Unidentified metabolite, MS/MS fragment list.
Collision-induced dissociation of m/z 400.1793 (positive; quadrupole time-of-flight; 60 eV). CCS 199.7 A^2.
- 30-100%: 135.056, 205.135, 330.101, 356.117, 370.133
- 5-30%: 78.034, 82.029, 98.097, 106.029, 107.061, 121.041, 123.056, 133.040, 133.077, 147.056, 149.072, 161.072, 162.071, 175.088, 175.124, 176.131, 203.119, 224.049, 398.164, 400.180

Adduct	[M+H]+
Formula	C22H26ClN3O2
Smiles	CC1CCN(c2ccc(C(=O)N3CCOC(c4ccc(Cl)cc4)C3)cn2)CC1
